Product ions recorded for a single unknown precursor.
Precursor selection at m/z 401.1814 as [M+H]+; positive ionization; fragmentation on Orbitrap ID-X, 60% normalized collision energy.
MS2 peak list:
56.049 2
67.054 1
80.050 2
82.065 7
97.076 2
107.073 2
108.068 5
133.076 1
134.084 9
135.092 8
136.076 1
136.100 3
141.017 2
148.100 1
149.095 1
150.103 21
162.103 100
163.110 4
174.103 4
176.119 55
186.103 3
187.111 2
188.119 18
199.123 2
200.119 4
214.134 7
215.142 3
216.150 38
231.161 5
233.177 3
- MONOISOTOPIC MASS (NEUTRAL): 400.1733
- m/z 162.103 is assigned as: C9H12N3+
- Which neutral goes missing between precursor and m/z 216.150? C8H8FNOS
- Write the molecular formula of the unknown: C21H25FN4OS
- Unsaturation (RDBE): 11
- Which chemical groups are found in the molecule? amide; aniline nitrogen; thioether; benzene ring; piperidine; aryl fluoride
- Annotation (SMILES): O=C(CSc1ccc(F)cc1)NC1CCN(c2cc3c(nn2)CCCC3)CC1
